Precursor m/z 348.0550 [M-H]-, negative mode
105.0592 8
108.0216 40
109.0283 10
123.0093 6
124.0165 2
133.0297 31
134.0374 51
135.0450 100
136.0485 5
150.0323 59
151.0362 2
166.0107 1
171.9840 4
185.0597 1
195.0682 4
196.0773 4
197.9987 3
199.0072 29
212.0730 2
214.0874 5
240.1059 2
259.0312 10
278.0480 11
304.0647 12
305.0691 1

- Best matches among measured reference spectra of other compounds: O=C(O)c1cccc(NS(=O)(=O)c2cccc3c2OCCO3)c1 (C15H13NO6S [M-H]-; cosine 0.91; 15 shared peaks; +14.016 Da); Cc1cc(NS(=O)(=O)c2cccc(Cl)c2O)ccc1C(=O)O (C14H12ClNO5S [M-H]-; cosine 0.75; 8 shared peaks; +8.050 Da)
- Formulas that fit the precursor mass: C16H15NO6S (+0.8 ppm), C17H11N5O2S (-3.1 ppm), C11H16ClN5O4S (+3.2 ppm); 100 CHNOPSFCl formulas within 10 ppm
- Neutral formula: C16H15NO6S
- Translate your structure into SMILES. c12c(cccc1S(=O)(=O)Nc1cccc(CC(=O)O)c1)OCCO2
- Can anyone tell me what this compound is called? 2-[3-(2,3-dihydro-1,4-benzodioxine-5-sulfonamido)phenyl]acetic acid
- Instrument: Bruker timsTOF Pro 2
- CE: 40 eV
- CCS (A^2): 171.1
